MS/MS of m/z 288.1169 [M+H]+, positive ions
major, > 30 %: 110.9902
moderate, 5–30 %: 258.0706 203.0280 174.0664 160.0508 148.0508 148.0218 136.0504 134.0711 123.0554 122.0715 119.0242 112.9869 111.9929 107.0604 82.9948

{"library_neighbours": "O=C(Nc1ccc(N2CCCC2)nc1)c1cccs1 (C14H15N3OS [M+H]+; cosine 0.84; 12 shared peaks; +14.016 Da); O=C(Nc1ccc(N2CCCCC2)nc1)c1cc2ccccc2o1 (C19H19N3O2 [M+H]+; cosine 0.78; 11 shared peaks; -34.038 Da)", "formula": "C15H17N3OS", "fragments": "148.0508 C7H6N3O+, 119.0242 C6H3N2O+, 110.9902 C5H3OS+", "groups": "amide; pyridine; piperidine; thiophene", "smiles": "O=C(Nc1ccc(N2CCCCC2)nc1)c1cccs1", "instrument": "Bruker timsTOF Pro 2", "collision_energy": "60 eV", "ccs": "171.4"}
